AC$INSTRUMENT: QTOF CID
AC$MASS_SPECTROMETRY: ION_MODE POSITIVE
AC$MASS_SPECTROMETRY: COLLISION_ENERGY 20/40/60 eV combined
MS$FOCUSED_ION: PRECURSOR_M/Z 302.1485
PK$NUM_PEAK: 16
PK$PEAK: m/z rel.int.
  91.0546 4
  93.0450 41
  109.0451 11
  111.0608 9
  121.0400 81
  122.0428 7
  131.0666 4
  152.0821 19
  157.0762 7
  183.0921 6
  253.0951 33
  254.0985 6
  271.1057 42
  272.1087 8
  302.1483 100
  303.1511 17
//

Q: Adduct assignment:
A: [M+H]+
Q: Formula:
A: C14H18F3N3O
Q: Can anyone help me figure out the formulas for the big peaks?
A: 271.1057 C13H14F3N2O+, 121.0400 C6H5N2O+, 93.0450 C5H5N2+
Q: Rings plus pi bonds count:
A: 6
Q: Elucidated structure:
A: CNC(=O)c1cccnc1NC1CCCC(C(F)(F)F)C1
